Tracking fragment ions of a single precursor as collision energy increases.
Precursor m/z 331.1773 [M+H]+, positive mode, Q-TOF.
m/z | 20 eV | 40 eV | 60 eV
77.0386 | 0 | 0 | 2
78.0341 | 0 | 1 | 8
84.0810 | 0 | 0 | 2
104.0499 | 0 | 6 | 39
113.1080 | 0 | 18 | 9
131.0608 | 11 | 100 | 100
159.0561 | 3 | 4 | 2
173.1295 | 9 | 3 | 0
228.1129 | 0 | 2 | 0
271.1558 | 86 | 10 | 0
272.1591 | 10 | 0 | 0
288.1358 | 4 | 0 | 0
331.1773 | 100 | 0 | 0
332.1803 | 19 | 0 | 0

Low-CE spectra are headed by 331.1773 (C17H23N4O3+); high-CE spectra are headed by 131.0608 (C8H7N2+).
Fragments: 271.1558 C15H19N4O+, 131.0608 C8H7N2+, 113.1080 C6H13N2+
Formula: C17H22N4O3
Smiles: CC(CC(=O)O)N1CCN(C(=O)Cc2cnn3ccccc23)CC1
